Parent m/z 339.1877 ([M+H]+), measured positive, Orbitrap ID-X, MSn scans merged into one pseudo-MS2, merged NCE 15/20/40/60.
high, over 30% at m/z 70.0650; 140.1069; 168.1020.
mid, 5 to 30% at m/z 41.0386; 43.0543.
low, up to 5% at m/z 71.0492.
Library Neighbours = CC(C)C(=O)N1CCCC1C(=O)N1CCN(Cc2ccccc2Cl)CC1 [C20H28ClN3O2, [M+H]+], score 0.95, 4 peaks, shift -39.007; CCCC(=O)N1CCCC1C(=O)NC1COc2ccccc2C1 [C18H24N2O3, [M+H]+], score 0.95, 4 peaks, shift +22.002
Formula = C18H24F2N2O2
Precursor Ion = C18H25F2N2O2+
Fragments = 168.1020 C9H14NO2+; 140.1069 C8H14NO+; 70.0650 C4H8N+; 43.0543 C3H7+; 41.0386 C3H5+
Smiles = CCN(Cc1c(F)cccc1F)C(=O)C1CCCN1C(=O)C(C)C
